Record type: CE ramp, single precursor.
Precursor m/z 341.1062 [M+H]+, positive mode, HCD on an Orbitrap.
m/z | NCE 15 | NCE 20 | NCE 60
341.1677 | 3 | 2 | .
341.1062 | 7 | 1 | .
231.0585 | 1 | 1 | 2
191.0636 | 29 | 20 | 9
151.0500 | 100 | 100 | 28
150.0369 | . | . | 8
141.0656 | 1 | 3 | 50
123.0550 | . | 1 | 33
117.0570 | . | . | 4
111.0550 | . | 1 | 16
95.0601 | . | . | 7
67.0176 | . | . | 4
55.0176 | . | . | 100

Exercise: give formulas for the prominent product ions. 191.0636 C10H11N2S+; 151.0500 C7H7N2O2+; 123.0550 C6H7N2O+; 111.0550 C5H7N2O+. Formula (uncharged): C17H16N4O2S. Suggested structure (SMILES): O=c1cc(C)ncn1CC(=O)Nc1ccccc1-c1csc(C)n1.
